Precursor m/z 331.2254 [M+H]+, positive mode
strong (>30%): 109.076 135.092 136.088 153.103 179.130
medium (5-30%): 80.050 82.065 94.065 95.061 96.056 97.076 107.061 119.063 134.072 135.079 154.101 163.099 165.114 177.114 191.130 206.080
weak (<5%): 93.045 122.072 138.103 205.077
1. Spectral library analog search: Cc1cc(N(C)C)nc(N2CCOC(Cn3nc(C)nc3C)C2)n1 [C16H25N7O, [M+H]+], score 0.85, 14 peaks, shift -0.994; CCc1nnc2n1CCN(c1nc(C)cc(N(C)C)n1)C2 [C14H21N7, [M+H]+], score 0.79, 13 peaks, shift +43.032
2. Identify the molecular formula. C17H26N6O
3. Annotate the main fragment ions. 179.130 C9H15N4+, 153.103 C8H13N2O+, 109.076 C6H9N2+
4. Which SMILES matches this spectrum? Cc1cc(N(C)C)nc(N2CCOC(Cn3nc(C)cc3C)C2)n1
5. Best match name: 2-{2-[(3,5-dimethyl-1H-pyrazol-1-yl)methyl]morpholin-4-yl}-N,N,6-trimethylpyrimidin-4-amine
6. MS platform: Bruker timsTOF Pro 2
7. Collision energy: 60 eV
8. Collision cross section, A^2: 176.9
